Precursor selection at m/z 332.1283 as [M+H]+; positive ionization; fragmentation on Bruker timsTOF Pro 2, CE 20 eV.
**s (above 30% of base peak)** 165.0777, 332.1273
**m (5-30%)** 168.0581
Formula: C16H18ClN5O
Fragments: 168.0581 C9H11ClN+, 165.0777 C7H9N4O+
Rdbe: 10
Smiles: CN(C)c1ncc(NC(=O)N2CCc3cc(Cl)ccc3C2)cn1
